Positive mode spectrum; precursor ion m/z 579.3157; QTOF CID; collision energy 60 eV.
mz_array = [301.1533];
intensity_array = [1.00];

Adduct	[2M+Na]+
Formula	C15H22N2O3
Precursor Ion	C30H44N4NaO6+
